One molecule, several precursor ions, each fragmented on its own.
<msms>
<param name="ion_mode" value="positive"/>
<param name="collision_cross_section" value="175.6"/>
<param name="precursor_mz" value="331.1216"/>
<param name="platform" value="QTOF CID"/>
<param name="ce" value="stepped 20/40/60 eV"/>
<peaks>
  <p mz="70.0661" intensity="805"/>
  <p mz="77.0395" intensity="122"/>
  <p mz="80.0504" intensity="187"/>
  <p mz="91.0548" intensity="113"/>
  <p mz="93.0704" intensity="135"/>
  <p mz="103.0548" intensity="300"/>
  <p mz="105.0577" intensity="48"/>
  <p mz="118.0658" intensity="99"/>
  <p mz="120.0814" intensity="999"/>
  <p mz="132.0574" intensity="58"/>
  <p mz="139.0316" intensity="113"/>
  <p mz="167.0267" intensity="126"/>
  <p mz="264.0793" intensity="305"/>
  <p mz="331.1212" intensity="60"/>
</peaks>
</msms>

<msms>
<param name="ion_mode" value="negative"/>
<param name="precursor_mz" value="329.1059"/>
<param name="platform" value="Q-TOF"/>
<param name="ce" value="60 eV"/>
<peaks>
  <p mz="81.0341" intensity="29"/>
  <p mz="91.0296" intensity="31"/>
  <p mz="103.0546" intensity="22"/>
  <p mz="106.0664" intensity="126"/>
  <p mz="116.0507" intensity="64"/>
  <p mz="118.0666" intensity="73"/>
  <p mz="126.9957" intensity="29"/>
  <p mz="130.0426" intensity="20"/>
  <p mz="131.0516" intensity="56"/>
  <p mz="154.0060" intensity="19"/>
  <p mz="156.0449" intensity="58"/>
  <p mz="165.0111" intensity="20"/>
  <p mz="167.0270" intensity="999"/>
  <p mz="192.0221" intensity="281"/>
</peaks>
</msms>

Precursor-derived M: 330.1143 from 331.1216 as [M+H]+; 330.1132 from 329.1059 as [M-H]-.
1. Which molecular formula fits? C18H19ClN2O2
2. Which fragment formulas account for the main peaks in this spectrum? from the [M-H]- precursor, 192.0221 C10H7ClNO-; 167.0270 C9H8ClO-; 118.0666 C8H8N-; 116.0507 C8H6N-; 106.0664 C7H8N-
3. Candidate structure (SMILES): O=C(C1COc2ccc(Cl)cc2C1)N1CCCC1c1ccc[nH]1
